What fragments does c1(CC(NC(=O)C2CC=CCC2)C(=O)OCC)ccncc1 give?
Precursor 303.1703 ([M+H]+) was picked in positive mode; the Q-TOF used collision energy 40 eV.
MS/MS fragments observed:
ProductMz	104.0500	150.0555	178.0866
I	110	999	287
ion	C7H6N+	C8H8NO2+	C10H12NO2+
CCS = 178.3
